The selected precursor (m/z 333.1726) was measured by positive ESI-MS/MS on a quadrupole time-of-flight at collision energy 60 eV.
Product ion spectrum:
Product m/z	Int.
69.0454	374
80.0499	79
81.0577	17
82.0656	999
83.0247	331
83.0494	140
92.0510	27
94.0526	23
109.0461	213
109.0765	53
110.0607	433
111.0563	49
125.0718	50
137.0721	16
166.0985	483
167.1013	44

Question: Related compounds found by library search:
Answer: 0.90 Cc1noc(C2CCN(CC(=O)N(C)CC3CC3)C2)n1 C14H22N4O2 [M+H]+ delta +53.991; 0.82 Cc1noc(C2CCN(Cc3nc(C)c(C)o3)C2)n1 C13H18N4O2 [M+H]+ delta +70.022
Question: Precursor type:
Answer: [M+H]+
Question: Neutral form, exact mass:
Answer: 332.1649
Question: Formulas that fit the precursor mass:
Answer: C17H21FN4O2 (+1.4 ppm), C16H26ClFN2O2 (-4.1 ppm), C13H27ClF2N2O3 (-7.5 ppm); 40 CHNOPSFCl formulas within 10 ppm
Question: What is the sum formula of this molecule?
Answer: C17H21FN4O2
Question: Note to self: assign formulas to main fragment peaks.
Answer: 109.0461 C7H6F+; 83.0494 C5H7O+; 82.0656 C5H8N+; 80.0499 C5H6N+; 69.0454 C3H5N2+
Question: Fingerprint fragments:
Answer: 109.0461 = fluorobenzyl
Question: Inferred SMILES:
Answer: Cc1noc(C2CCN(CC(=O)N(C)Cc3ccccc3F)C2)n1
